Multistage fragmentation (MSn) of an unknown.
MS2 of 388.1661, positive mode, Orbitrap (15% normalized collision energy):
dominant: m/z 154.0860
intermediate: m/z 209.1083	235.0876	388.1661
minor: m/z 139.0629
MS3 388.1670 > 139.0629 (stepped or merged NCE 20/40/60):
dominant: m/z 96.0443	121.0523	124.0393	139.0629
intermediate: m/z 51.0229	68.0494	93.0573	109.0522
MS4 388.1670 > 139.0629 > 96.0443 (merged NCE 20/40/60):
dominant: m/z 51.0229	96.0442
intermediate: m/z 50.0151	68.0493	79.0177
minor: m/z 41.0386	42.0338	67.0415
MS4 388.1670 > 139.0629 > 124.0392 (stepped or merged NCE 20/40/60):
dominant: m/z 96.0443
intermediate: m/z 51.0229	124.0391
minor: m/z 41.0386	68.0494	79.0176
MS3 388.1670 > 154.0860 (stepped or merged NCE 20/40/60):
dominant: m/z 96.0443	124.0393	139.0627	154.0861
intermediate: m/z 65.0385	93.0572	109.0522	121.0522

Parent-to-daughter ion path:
C20H23FN3O4+ -(C13H14FN2O2)-> C7H9NO2+ -(C2H3O)-> C5H6NO+
C20H23FN3O4+ -(C13H14FN2O2)-> C7H9NO2+ -(CH3)-> C6H6NO2+
C20H23FN3O4+ -(C12H11FN2O2)-> C8H12NO2+
Question: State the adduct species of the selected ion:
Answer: [M+H]+
Question: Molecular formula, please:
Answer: C20H22FN3O4
Question: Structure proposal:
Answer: COc1cccc(NC(=O)NCC2CC(=O)N(c3ccc(F)cc3)C2)c1OC
